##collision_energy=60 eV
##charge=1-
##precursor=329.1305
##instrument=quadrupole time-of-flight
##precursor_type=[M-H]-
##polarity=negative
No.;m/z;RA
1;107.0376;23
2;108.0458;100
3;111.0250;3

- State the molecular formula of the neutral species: C18H19FN2O3
- Give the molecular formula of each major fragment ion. 111.0250 C6H4FO-; 108.0458 C6H6NO-; 107.0376 C6H5NO-
- Which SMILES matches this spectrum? Cc1cnccc1OC1CCN(C(=O)c2c(O)cccc2F)CC1
- Known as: 3-fluoro-2-{4-[(3-methylpyridin-4-yl)oxy]piperidine-1-carbonyl}phenol
